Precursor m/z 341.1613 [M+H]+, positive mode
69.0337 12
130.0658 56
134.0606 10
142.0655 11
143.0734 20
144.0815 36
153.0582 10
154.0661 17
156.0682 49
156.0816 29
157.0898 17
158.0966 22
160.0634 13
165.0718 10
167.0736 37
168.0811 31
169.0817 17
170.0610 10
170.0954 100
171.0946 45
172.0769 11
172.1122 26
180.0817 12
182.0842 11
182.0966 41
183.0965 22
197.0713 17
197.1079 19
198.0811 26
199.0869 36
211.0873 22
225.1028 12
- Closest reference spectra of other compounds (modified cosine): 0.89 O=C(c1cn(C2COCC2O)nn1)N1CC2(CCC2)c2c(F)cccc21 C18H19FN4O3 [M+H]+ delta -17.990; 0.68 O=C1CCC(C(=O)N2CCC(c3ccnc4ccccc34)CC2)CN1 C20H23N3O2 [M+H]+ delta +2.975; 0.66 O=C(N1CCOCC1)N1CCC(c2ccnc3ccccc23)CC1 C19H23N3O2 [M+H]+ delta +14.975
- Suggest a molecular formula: C18H20N4O3
- What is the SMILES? O=C(c1cn(C2COCC2O)nn1)N1CC2(CCC2)c2ccccc21
- Instrument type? Bruker timsTOF Pro 2
- Collision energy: 40 eV
- Collision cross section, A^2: 182.4
